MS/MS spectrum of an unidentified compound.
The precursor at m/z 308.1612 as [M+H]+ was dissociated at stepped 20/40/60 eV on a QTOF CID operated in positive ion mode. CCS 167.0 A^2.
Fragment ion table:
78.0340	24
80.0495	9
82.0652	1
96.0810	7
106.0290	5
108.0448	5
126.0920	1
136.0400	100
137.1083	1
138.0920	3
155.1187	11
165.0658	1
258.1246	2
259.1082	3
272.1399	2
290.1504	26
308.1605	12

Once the [M+H]+ adduct is accounted for, M = 308.1612 - 1.0073 = 307.1539 Da.
Considering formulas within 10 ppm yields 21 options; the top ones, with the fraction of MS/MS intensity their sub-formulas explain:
C15H21N3O4 +2.3 ppm, 97%
C13H23F2N3OS +3.0 ppm, 45%
C9H22N7O3P +5.7 ppm, 48%
Formula C15H21N3O4 matches the most product ion signal (+2.3 ppm, 7 rings plus double bonds).
Subformula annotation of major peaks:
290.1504 C15H20N3O3+, loss of water (H2O)
155.1187 C8H15N2O+, loss of C7H7NO3
136.0400 C7H6NO2+, loss of C8H16N2O2
108.0448 C6H6NO+, loss of C9H16N2O3
96.0810 C6H10N+, loss of C9H12N2O4
80.0495 C5H6N+, loss of C10H16N2O4
78.0340 C5H4N+, loss of C10H18N2O4
Candidate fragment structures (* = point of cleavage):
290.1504 *C1(CC(=O)NC)CCCN(C(=O)c2cccnc2OC)C1
155.1187 *N1CCCC(*)(CC(=O)NC)C1
136.0400 *C(=O)c1cccnc1OC
108.0448 *c1cccnc1OC
These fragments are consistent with 2-[3-hydroxy-1-(2-methoxypyridine-3-carbonyl)piperidin-3-yl]-N-methylacetamide, C15H21N3O4 (CNC(=O)CC1(O)CCCN(C(=O)c2cccnc2OC)C1).
Closely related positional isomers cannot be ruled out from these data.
